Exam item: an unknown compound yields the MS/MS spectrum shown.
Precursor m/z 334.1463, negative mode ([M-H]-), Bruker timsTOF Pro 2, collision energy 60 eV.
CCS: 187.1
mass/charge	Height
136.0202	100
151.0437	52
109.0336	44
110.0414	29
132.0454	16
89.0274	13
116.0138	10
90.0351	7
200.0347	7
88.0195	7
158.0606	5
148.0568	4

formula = C18H22FNO4
smiles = CC(=O)Nc1ccc(F)c(C(=O)OC2C3CCCOC3C2(C)C)c1
name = 8,8-dimethyl-2-oxabicyclo[4.2.0]octan-7-yl 5-acetamido-2-fluorobenzoate
